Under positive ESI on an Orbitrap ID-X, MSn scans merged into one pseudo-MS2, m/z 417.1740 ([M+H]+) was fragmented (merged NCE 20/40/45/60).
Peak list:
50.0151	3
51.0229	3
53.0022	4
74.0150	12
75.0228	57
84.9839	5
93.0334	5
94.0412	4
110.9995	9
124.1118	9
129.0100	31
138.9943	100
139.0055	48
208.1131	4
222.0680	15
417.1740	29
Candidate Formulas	C23H26ClFN2O2 (+0.1 ppm), C14H22F2N10OS (+0.1 ppm), C14H30FN4O5PS (+2.1 ppm), C21H30F2O2S2 (+2.9 ppm); 77 CHNOPSFCl formulas within 5 ppm
Formula	C23H26ClFN2O2
Fragments	222.0680 C12H13ClNO+, 208.1131 C12H15FNO+, 138.9943 C7H4ClO+, 124.1118 C8H14N+, 110.9995 C6H4Cl+, 93.0334 C6H5O+, 75.0228 C6H3+, 74.0150 C6H2+
Smiles	C1CC(Oc2ccccc2F)CCN1C1CCN(C(=O)c2ccc(Cl)cc2)CC1
